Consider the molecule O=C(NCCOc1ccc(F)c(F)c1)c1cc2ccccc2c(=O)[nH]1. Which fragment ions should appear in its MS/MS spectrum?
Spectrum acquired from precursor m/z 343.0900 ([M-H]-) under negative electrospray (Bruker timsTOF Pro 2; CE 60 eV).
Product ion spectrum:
large [over 30%] | 129.016
medium [5 to 30%] | 89.003 109.009
small [up to 5%] | 144.048
CCS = 255.8
